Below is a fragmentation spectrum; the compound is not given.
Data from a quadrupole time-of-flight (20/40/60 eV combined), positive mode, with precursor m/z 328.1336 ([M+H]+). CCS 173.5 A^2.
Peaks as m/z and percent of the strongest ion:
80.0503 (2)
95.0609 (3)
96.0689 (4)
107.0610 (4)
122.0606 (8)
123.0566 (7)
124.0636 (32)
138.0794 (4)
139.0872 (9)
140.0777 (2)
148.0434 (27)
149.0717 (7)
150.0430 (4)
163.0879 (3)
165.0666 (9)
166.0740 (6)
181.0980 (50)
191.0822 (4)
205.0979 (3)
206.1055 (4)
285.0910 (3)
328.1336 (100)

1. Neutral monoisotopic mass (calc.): 327.1253
2. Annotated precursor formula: C14H22N3O4S+
3. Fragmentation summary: 181.0980 C9H13N2O2+; 148.0434 C5H10NO2S+; 124.0636 C6H8N2O+
4. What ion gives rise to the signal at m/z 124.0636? C6H8N2O+
5. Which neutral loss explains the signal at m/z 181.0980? C5H9NO2S
6. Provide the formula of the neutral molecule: C14H21N3O4S
7. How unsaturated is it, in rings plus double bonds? 6
8. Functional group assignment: amide, methoxy, tertiary amine, pyridine
9. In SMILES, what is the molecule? COc1ccc(NC(=O)CC2CS(=O)(=O)CCN2C)c(C)n1
